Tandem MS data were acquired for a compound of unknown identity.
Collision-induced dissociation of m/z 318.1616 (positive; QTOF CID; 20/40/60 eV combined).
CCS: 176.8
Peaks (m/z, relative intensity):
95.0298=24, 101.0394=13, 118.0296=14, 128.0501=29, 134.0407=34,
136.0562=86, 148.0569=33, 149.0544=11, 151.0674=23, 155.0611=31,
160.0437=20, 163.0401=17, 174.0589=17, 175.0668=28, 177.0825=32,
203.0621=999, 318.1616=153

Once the [M+H]+ adduct is accounted for, M = 318.1616 - 1.0073 = 317.1543 Da.
Taking C17H20FN3O2 from the 29 candidates at 10 ppm (+1.2 ppm error, RDBE 9).
The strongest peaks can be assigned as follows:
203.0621 C11H8FN2O+, loss of C6H13NO
177.0825 C10H10FN2+, loss of C7H11NO2
Substructures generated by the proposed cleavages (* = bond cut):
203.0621 *C(=O)c1cnn(-c2ccccc2F)c1C
177.0825 *c1cnn(-c2ccccc2F)c1C
Hit: 1-(2-fluorophenyl)-5-methyl-N-[(oxan-3-yl)methyl]-1H-pyrazole-4-carboxamide, C17H20FN3O2, Cc1c(C(=O)NCC2CCCOC2)cnn1-c1ccccc1F
